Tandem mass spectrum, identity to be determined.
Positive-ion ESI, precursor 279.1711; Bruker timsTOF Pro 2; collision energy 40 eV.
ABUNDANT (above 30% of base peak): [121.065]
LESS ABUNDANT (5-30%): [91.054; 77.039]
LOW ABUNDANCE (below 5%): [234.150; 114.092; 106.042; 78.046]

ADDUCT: [M+H]+
NEUTRAL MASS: 278.1630
PRECURSOR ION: C15H23N2O3+
FRAGMENTS: 121.065 C8H9O+, 91.054 C7H7+, 77.039 C6H5+
DIAGNOSTIC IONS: 91.054 = benzyl/tropylium; 77.039 = phenyl
FORMULA: C15H22N2O3
RDBE: 6
GROUPS: amide, methoxy, tertiary amine, benzene ring, pyrrolidine
SMILES: COCC1(C(N)=O)CCCN1Cc1cccc(OC)c1
NAME: 2-(methoxymethyl)-1-[(3-methoxyphenyl)methyl]pyrrolidine-2-carboxamide
